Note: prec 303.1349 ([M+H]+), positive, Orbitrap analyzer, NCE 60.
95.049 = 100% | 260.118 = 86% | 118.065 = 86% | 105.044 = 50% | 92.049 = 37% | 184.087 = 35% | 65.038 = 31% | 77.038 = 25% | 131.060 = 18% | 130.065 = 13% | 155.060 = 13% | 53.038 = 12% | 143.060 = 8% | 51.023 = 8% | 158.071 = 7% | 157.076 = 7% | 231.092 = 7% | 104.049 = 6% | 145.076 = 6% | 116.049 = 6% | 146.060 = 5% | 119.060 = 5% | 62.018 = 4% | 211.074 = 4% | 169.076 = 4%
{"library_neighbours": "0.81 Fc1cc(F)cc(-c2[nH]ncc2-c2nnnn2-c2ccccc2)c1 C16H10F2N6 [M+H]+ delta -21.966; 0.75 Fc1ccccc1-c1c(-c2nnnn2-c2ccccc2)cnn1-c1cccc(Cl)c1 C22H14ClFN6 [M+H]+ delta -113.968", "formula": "C17H14N6", "fragments": "155.060 C10H7N2+, 143.060 C9H7N2+, 77.038 C6H5+", "diagnostic_ions": "77.038 = phenyl", "rdbe": "14", "groups": "benzene ring; pyrazole", "smiles": "Cc1c(-c2nnnn2-c2ccccc2)cnn1-c1ccccc1"}
